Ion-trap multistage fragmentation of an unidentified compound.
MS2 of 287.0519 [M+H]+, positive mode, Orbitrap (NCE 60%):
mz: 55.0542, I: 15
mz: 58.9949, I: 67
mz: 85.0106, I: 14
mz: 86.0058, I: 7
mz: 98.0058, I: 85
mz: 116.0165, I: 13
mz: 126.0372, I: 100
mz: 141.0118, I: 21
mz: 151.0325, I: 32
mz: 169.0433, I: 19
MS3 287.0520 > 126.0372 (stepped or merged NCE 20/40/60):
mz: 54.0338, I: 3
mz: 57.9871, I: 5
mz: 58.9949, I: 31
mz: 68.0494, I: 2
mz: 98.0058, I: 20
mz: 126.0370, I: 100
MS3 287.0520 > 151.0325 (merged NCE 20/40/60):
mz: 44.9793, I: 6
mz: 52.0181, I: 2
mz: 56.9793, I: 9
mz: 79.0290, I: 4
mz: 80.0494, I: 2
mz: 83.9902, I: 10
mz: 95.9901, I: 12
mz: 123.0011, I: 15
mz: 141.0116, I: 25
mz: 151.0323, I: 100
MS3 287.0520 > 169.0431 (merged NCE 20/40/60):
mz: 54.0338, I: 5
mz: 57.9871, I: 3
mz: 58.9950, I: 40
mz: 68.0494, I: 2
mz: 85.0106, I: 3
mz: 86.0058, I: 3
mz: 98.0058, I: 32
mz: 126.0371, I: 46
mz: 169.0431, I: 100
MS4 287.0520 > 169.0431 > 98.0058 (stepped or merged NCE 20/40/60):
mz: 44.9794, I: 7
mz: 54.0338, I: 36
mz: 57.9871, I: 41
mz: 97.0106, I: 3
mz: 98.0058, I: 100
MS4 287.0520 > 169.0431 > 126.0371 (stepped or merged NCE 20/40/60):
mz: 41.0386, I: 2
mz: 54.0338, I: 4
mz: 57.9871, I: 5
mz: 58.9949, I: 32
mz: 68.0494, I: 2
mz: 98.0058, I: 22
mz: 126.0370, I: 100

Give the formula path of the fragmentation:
C11H15N2O3S2+ -(C5H7NO3S)-> C6H8NS+
C11H15N2O3S2+ -(C4H8O3S)-> C7H7N2S+
C11H15N2O3S2+ -(C4H6O2S)-> C7H9N2OS+ -(C3H5NO)-> C4H4NS+
C11H15N2O3S2+ -(C4H6O2S)-> C7H9N2OS+ -(CHNO)-> C6H8NS+
{"formula": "C11H14N2O3S2", "smiles": "O=C(NS(=O)(=O)C1CCC1)c1cnc(C2CC2)s1"}
